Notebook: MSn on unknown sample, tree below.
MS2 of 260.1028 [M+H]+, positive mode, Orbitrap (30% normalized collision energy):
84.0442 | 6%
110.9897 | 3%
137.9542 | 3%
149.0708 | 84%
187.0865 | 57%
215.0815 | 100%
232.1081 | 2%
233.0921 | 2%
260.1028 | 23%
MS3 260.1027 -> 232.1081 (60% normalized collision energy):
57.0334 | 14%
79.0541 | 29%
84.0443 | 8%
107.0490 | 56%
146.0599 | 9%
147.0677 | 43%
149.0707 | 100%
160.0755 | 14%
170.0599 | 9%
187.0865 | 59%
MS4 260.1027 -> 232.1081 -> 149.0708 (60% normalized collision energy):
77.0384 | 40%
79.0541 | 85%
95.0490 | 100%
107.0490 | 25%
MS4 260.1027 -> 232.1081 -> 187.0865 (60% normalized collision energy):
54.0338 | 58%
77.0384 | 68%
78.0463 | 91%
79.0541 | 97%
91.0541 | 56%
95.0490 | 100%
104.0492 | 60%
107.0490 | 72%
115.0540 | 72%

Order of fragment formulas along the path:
C13H14N3O3+ -(CO)-> C12H14N3O2+ -(C4H5NO)-> C8H9N2O+
C13H14N3O3+ -(CO)-> C12H14N3O2+ -(CH3NO)-> C11H11N2O+
- What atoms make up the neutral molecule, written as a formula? C13H13N3O3
- SMILES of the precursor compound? Cc1ccc2oc(NC3CCC(=O)NC3=O)nc2c1
